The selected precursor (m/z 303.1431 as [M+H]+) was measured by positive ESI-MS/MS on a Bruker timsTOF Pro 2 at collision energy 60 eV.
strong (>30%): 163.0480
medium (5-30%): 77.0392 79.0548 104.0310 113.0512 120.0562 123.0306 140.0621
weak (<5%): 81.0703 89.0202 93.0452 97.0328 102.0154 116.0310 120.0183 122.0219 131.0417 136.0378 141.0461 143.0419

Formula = C13H17F3N4O
Smiles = Cn1ncc(C(F)(F)F)c1CNC(=O)C1CC(N)C2CC12
